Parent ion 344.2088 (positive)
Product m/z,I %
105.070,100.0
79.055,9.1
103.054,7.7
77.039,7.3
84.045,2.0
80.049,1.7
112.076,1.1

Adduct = [M+H]+
Formula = C18H25N5O2
Diagnostic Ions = 77.039 = phenyl
Rdbe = 9
Groups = amide; methoxy; tertiary amine; benzene ring; pyrrolidine
Smiles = COC1CC(c2nncn2C)N(CC(=O)NCc2cccc(C)c2)C1
Instrument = Bruker timsTOF Pro 2
Collision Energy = 60 eV
Ccs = 190.0
